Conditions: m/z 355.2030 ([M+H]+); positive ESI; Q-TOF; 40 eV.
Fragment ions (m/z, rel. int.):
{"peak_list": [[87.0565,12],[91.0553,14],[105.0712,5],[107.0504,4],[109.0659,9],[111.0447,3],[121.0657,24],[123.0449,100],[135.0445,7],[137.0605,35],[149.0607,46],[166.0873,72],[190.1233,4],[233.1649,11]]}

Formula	C21H26N2O3
Groups	phenol; urea; benzene ring
Name	N-(2,2-dimethyl-3-phenylpropyl)-8-hydroxy-2,3,4,5-tetrahydro-1,4-benzoxazepine-4-carboxamide
Smiles	CC(C)(CNC(=O)N1CCOc2cc(O)ccc2C1)Cc1ccccc1
